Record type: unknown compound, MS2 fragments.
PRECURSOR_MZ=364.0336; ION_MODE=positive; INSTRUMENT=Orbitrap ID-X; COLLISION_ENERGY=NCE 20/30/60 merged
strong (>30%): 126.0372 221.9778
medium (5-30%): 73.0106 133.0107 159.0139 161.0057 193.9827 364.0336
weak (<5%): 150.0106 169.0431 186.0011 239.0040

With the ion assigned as [M+H]+, the free molecule has mass 364.0336 - 1.0073 = 363.0263.
Of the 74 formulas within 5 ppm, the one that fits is C16H14ClN3OS2 (-1.0 ppm, RDBE 11).
Going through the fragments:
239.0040 C10H8ClN2OS+, loss of C6H7NS
221.9778 C10H5ClNOS+, loss of C6H10N2S
193.9827 C9H5ClNS+, loss of C7H10N2OS
169.0431 C7H9N2OS+, loss of C9H6ClNS
159.0139 C9H5NS+, loss of C7H10ClN2OS
126.0372 C6H8NS+, loss of C10H7ClN2OS
Taken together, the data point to Cc1csc(CCNC(=O)c2sc(Cl)nc2-c2ccccc2)n1 (C16H14ClN3OS2).
Likely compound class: Organoheterocyclic compounds > Azoles > Thiazoles
